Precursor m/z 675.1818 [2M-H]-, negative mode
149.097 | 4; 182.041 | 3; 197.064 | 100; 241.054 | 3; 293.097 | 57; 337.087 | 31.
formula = C15H18N2O5S
precursor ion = C30H35N4O10S2-
fragments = 293.097 C14H17N2O3S-, 197.064 C10H13O2S-, 149.097 C10H13O-
smiles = Cc1cc(C)c(S(=O)(=O)Nc2cnoc2C)c(C)c1CC(=O)O
instrument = Bruker timsTOF Pro 2
collision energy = 20/40/60 eV combined
ccs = 253.3
